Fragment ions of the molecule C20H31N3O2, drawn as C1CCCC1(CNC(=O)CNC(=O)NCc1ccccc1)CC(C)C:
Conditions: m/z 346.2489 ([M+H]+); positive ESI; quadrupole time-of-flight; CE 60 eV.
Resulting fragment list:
# +++ [above 30% of base peak]
83.086, 91.055
# ++ [5-30%]
69.070, 75.056, 97.101
# + [below 5%]
81.071
Collision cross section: 193.6
